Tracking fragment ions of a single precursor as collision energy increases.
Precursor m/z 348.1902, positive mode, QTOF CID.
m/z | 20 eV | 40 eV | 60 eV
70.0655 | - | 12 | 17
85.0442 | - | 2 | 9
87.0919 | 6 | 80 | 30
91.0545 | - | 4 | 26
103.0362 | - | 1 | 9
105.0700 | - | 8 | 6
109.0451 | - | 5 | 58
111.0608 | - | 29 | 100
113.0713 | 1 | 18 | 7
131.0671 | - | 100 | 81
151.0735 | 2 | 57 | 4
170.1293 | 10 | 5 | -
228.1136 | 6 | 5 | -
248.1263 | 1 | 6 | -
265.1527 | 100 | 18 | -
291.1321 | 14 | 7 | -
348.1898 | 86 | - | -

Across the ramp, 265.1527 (C12H20F3N2O+) is the base peak at the low end and 111.0608 (C7H8F+) at the high end.
- which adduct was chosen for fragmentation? [M+H]+
- What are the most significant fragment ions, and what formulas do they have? 291.1321 C13H18F3N2O2+, 265.1527 C12H20F3N2O+, 170.1293 C8H16N3O+, 151.0735 C7H10F3+, 131.0671 C7H9F2+, 113.0713 C5H9N2O+, 111.0608 C7H8F+, 109.0451 C7H6F+
- Candidate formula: C16H24F3N3O2
- Inferred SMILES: O=C(NC1CC1)NC1CCN(C(=O)C2CCCC(C(F)(F)F)C2)C1
